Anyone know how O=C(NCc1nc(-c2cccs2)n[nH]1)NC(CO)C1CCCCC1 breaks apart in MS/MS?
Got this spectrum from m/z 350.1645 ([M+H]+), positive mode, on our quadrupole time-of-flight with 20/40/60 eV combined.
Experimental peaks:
# mz	RelativeIntensity
109.011	4
109.102	4
110.006	42
139.022	2
144.139	10
152.029	2
164.028	83
181.055	100
207.034	3
350.165	3
